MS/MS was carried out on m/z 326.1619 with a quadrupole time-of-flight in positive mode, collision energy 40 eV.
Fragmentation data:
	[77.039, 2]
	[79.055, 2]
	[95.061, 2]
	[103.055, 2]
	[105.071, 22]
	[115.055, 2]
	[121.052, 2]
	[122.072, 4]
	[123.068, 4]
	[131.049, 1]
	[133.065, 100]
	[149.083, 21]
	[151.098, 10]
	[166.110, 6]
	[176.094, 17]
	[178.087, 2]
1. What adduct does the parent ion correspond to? [M+H]+
2. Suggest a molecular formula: C17H19N5O2
3. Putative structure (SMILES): CCc1nn(C)c2n[nH]c(NC(=O)C3CCc4cccc(O)c43)c12
4. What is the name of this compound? N-{4-ethyl-6-methyl-1H,6H-[1,2]diazolo[3,4-c]pyrazol-3-yl}-7-hydroxy-2,3-dihydro-1H-indene-1-carboxamide
